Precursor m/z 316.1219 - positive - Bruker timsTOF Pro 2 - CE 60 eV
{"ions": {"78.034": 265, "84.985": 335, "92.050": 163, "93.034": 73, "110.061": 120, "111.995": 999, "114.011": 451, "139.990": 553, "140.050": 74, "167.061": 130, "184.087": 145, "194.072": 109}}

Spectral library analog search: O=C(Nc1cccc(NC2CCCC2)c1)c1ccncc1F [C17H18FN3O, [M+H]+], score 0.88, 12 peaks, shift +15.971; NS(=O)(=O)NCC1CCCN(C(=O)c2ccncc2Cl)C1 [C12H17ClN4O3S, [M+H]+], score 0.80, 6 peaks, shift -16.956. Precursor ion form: [M+H]+. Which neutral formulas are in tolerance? C17H18ClN3O (+2.5 ppm), C10H20F2N3O4P (-4.2 ppm), C15H14FN5O2 (+4.7 ppm), C13H24Cl2FNO2 (-6.9 ppm), C12H15F6N3 (-7.6 ppm); 42 CHNOPSFCl formulas within 10 ppm. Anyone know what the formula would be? C17H18ClN3O. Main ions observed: 139.990 C6H3ClNO+; 114.011 C5H5ClN+; 111.995 C5H3ClN+; 92.050 C6H6N+; 78.034 C5H4N+. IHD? 10. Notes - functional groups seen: amide; aniline nitrogen; benzene ring; pyridine; aryl chloride. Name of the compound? 3-chloro-N-[3-(cyclopentylamino)phenyl]pyridine-4-carboxamide. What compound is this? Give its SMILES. O=C(Nc1cccc(NC2CCCC2)c1)c1ccncc1Cl.
